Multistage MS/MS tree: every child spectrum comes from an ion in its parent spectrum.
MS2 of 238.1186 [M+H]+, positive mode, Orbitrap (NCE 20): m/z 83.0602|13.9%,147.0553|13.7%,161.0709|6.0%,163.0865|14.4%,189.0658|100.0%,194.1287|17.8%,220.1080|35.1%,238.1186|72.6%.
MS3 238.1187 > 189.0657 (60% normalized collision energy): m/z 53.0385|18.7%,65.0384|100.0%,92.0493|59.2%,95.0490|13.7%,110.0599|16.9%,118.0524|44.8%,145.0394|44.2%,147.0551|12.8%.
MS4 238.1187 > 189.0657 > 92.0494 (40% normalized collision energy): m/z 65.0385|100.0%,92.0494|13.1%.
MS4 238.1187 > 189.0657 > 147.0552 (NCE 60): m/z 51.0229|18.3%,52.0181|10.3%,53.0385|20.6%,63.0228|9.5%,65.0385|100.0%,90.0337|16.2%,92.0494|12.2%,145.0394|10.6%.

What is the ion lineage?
C11H16N3O3+ -(CH7NO)-> C10H9N2O2+ -(C4H3NO2)-> C6H6N+
C11H16N3O3+ -(CH7NO)-> C10H9N2O2+ -(C2H2O)-> C8H7N2O+
FORMULA	C11H15N3O3
SMILES	CN1C(=O)CCC(C(=O)O)C1c1ccnn1C
